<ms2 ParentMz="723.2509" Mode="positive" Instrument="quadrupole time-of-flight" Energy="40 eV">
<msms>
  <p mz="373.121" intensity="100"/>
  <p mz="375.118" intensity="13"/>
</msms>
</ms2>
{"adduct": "[2M+Na]+", "formula": "C17H20ClFN4O"}
